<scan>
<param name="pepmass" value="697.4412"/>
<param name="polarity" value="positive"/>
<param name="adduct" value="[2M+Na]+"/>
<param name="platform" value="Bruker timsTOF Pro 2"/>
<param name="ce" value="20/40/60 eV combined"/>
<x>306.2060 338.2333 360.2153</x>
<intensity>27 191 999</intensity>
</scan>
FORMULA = C19H31NO4
FRAGMENTS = 360.2153 C19H31NNaO4+
SMILES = COC(=O)C1CCC(C(=O)N2CCOC3(CCCCCC3)C2)CC1
